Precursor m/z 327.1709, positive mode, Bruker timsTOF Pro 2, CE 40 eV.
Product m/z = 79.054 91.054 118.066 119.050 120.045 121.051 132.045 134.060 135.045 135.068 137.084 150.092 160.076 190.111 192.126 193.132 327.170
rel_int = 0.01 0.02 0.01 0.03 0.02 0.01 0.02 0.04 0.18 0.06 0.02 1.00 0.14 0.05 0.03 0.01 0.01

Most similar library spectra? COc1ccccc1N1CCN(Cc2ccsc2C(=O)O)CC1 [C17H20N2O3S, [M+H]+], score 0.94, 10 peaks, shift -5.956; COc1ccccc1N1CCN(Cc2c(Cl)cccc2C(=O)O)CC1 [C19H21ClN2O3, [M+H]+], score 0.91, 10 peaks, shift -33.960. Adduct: [M+H]+. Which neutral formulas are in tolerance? C11H24ClFN6O2 (+0.9 ppm), C14H25F3N2OS (-1.1 ppm), C19H22N2O3 (+1.8 ppm); 38 CHNOPSFCl formulas within 10 ppm. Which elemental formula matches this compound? C19H22N2O3. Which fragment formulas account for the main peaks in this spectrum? 190.111 C11H14N2O+, 160.076 C10H10NO+, 150.092 C9H12NO+, 135.068 C8H9NO+, 135.045 C8H7O2+. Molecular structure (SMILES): c1(N2CCN(Cc3ccccc3C(=O)O)CC2)ccccc1OC. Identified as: 2-{[4-(2-methoxyphenyl)piperazin-1-yl]methyl}benzoic acid.
